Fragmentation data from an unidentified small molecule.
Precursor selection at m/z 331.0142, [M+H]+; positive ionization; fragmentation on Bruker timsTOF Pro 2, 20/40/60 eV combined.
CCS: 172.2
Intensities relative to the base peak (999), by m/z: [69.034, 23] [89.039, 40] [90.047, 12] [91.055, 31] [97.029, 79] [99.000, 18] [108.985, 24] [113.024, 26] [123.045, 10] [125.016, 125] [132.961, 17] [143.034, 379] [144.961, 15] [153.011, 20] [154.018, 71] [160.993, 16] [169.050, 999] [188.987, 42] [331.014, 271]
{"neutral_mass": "330.0062", "precursor_ion": "C14H13Cl2O5+", "formula": "C14H12Cl2O5", "rdbe": "8", "groups": "alcohol, benzene ring, aryl chloride", "smiles": "O=c1cc(CO)occ1OCCOc1cc(Cl)ccc1Cl", "name": "5-[2-(2,5-dichlorophenoxy)ethoxy]-2-(hydroxymethyl)-4H-pyran-4-one"}
